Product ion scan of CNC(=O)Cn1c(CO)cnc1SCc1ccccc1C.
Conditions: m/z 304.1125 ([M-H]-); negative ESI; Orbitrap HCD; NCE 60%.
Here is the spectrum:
[57.975,100]
[138.996,68]
[111.002,54]
[170.039,46]
[198.033,22]
